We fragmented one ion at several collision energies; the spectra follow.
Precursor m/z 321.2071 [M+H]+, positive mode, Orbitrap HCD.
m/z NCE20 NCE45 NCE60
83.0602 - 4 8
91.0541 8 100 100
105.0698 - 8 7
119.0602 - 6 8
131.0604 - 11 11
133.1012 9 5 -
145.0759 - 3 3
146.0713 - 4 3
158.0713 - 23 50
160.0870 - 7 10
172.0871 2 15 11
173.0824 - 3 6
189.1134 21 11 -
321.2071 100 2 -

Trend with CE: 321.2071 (C20H25N4+) dominant early, 91.0541 (C7H7+) dominant late.
Question: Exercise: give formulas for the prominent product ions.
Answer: 189.1134 C10H13N4+, 172.0871 C10H10N3+, 158.0713 C9H8N3+, 91.0541 C7H7+
Question: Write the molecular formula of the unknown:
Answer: C20H24N4
Question: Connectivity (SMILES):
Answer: Cc1nccn1-c1ncccc1CNC(c1ccccc1)C(C)C
